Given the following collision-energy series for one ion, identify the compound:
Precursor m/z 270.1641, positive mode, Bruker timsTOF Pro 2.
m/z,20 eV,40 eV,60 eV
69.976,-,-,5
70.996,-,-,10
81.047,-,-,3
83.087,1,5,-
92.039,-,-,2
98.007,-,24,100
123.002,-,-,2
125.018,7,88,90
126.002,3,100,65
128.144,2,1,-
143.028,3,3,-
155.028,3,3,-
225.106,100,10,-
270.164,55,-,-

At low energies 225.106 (C11H17N2OS+) dominates the spectrum; 98.007 (C4H4NS+) does so at high energies.
Precursor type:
[M+H]+
What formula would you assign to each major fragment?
225.106 C11H17N2OS+; 126.002 C5H4NOS+; 125.018 C5H5N2S+; 98.007 C4H4NS+
Composition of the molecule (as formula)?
C13H23N3OS
Known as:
N-[(2S,3S)-1-(dimethylamino)-3-methylpentan-2-yl]-5-methyl-1,2-thiazole-3-carboxamide
Top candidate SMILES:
CCC(C)C(CN(C)C)NC(=O)c1cc(C)sn1
